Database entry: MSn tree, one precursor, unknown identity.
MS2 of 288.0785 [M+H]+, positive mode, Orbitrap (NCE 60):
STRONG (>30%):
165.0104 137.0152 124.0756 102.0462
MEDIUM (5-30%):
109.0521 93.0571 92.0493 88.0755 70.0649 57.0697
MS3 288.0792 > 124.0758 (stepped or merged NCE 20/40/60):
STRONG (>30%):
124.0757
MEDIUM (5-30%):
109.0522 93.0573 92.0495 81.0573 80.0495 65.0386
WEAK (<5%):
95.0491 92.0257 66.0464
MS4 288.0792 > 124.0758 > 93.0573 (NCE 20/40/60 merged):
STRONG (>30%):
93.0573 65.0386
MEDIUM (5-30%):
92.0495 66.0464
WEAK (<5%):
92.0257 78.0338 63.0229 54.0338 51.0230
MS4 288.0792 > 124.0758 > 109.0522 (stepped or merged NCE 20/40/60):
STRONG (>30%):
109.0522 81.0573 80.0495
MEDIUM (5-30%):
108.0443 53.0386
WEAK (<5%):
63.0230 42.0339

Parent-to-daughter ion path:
C16H15ClNO2+ -(C9H5ClO)-> C7H10NO+ -(CH3O)-> C6H7N+
C16H15ClNO2+ -(C9H5ClO)-> C7H10NO+ -(CH3)-> C6H7NO+
{"formula": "C16H14ClNO2", "class": "Cinnamic acids and derivatives / Cinnamic acid amides", "smiles": "COc1cccc(NC(=O)C=Cc2ccc(Cl)cc2)c1"}
